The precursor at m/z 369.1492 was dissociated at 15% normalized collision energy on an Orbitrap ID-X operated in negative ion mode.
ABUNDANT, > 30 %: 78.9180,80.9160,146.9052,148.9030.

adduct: [M+Cl]-
candidate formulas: C20H22N4O (+1.3 ppm), C17H23FN4O2 (-2.1 ppm), C10H20F2N10O (+2.5 ppm); 17 CHNOPSFCl formulas within 5 ppm
formula: C20H22N4O
precursor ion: C20H22ClN4O-
